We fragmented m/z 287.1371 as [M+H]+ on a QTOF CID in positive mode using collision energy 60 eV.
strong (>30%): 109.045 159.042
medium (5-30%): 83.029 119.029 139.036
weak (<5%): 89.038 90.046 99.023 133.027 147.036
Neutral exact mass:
286.1293
Give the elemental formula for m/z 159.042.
C8H6F3+
Name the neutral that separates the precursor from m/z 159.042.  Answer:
C6H12N2O
Deduce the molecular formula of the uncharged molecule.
C14H17F3N2O
Which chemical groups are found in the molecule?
urea, benzene ring, trifluoromethyl
Compound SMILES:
O=C(NCc1ccc(C(F)(F)F)cc1)NC1CCCC1
